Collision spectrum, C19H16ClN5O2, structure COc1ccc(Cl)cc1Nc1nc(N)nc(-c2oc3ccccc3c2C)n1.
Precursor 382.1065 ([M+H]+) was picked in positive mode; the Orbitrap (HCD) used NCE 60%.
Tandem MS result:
158.060:100 168.008:40 175.086:37 154.005:32 350.079:31 200.081:26 193.003:23 183.032:21 199.074:19 308.059:16 208.027:13
